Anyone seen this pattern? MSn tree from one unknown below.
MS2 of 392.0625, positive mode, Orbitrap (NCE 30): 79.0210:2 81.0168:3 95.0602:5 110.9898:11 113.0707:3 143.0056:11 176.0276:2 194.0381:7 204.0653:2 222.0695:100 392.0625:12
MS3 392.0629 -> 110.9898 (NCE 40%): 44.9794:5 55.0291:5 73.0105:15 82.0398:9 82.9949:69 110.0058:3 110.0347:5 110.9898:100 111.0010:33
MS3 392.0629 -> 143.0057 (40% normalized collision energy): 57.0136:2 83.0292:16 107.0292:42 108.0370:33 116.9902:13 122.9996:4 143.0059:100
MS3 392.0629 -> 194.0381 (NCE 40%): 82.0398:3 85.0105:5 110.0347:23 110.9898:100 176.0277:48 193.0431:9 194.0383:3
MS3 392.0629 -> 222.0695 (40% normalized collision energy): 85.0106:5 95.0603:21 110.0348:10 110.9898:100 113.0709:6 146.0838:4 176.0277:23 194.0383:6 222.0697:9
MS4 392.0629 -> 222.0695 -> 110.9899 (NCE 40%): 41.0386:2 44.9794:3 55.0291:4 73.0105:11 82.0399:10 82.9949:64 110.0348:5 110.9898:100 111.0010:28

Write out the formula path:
C18H16ClFN3O2S+ -(C11H11N3O2S)-> C7H5ClF+
C18H16ClFN3O2S+ -(C10H8ClFO)-> C8H8N3OS+
C18H16ClFN3O2S+ -(C8H4ClFO)-> C10H12N3OS+
1. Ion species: [M+H]+
2. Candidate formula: C18H15ClFN3O2S
3. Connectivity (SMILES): O=C(Cc1c(F)cccc1Cl)N1CCC(c2noc(-c3ccsc3)n2)C1
